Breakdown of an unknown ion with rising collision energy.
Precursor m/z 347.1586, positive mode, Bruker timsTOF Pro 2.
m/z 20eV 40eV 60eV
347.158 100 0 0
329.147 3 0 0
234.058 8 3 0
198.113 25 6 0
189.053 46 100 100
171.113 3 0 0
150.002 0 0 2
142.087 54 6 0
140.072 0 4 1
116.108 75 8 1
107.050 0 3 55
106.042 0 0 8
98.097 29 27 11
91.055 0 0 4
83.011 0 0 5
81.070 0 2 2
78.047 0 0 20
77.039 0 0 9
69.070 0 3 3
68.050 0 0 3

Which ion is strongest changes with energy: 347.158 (C16H22F3N2O3+) at the low end, 189.053 (C9H8F3O+) at the high end.
Question: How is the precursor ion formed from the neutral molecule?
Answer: [M+H]+
Question: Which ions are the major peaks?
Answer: 189.053 C9H8F3O+, 142.087 C7H12NO2+, 116.108 C6H14NO+, 98.097 C6H12N+, 78.047 C6H6+
Question: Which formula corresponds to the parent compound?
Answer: C16H21F3N2O3
Question: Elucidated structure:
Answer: CC(O)C1CCN(C(=O)NCc2ccc(OCC(F)(F)F)cc2)C1
